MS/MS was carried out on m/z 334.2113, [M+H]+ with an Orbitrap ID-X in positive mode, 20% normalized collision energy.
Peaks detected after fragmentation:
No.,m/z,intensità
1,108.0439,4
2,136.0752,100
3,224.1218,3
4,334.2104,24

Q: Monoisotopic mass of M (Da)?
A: 333.2052
Q: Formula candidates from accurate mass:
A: C12H28N7O2P (-0.6 ppm), C18H30ClF2N (+1.6 ppm), C18H27N3O3 (-3.7 ppm), C14H23N9O (+4.4 ppm); 9 CHNOPSFCl formulas within 5 ppm
Q: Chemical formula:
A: C18H27N3O3
Q: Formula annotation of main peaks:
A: 136.0752 C8H10NO+, 108.0439 C6H6NO+
Q: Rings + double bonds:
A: 7
Q: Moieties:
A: amide; pyridine; piperidine
Q: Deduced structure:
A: CCOc1ncccc1CN(C)C(=O)CC1CCN(C(C)=O)CC1
Q: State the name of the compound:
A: 2-(1-ACETYLPIPERIDIN-4-YL)-N-[(2-ETHOXYPYRIDIN-3-YL)METHYL]-N-METHYLACETAMIDE
